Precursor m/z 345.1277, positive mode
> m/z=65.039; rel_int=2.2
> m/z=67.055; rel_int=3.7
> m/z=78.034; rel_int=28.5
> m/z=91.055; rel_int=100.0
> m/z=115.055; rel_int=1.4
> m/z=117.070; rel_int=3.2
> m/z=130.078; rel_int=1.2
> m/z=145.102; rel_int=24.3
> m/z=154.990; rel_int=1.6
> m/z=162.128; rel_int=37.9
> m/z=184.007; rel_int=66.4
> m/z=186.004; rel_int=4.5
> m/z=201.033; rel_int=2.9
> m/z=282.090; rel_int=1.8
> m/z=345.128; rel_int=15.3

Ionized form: [M+H]+. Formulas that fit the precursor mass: C13H15F3N6O2 (-1.3 ppm), C17H25ClO3S (-2.5 ppm), C18H20N2O3S (+2.8 ppm), C10H25ClN6OS2 (-4.5 ppm), C12H20ClF3N4O2 (-6.6 ppm); 82 CHNOPSFCl formulas within 10 ppm. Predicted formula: C18H20N2O3S. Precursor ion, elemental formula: C18H21N2O3S+. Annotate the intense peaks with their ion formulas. 184.007 C7H6NO3S+; 162.128 C11H16N+; 91.055 C7H7+. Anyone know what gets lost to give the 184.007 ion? C11H15N. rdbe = 10. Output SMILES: O=C(CS(=O)(=O)c1ccccn1)NCC1(c2ccccc2)CCC1. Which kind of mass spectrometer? Bruker timsTOF Pro 2. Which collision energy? stepped 20/40/60 eV. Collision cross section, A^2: 181.1.
